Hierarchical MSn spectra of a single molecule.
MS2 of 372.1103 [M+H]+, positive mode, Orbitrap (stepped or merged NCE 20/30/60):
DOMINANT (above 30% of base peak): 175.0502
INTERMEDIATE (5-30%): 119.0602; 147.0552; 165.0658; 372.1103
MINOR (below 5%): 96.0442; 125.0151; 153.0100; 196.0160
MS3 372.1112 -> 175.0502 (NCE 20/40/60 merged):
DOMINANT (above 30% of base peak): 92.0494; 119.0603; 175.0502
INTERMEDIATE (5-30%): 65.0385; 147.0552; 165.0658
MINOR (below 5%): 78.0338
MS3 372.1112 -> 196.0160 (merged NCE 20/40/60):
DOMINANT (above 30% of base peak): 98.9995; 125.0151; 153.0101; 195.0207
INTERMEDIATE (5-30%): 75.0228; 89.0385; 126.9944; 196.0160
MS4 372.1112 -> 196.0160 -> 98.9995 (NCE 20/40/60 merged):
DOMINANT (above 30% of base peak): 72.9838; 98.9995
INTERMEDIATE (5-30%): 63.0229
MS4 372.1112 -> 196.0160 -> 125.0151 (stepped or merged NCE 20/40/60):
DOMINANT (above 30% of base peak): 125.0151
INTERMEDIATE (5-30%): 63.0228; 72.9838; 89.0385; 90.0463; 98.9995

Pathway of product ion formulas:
C19H19ClN3O3+ -(C10H12ClNO)-> C9H7N2O2+
C19H19ClN3O3+ -(C10H12N2O)-> C9H7ClNO2+ -(C4H3NO2)-> C5H4Cl+
C19H19ClN3O3+ -(C10H12N2O)-> C9H7ClNO2+ -(C2HNO2)-> C7H6Cl+
FORMULA: C19H18ClN3O3
SMILES: Cn1c(=O)[nH]c2cc(C(=O)N3CCC(Oc4ccccc4Cl)C3)ccc21
NAME: 5-[3-(2-chlorophenoxy)pyrrolidine-1-carbonyl]-1-methyl-2,3-dihydro-1H-1,3-benzodiazol-2-one
